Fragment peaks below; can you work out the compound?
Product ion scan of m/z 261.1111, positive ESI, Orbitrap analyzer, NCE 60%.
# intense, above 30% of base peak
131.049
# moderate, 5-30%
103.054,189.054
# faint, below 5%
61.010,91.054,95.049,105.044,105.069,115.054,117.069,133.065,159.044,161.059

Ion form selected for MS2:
[M+H-H2O]+
Top-ranked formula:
C15H18O5
Report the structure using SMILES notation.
COc1ccc2ccc(=O)oc2c1CC(O)C(C)(C)O
Name:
Meranzin
